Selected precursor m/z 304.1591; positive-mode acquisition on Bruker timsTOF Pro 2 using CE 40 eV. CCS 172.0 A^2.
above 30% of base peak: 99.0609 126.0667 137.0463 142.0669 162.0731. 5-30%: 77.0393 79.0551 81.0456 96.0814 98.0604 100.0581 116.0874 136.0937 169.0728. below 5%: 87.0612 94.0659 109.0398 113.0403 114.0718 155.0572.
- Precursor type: [M+H]+
- what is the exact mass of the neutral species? 303.1507
- Formula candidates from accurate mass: C10H24F2N3O3P (-1.7 ppm), C12H22FN5OS (-3.6 ppm), C12H19F2N5O2 (+3.8 ppm), C7H20ClF2N9 (+6.6 ppm); 20 CHNOPSFCl formulas within 10 ppm
- Assigned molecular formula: C12H19F2N5O2
- Formula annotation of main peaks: 162.0731 C7H10F2NO+, 137.0463 C5H5N4O+, 136.0937 C6H12F2N+, 126.0667 C5H8N3O+, 116.0874 C6H11FN+, 100.0581 C5H7FN+, 99.0609 C6H8F+, 98.0604 C5H8NO+
- 2D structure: COCc1nnc(CNC(=O)N2CCC(F)(F)C(C)C2)[nH]1
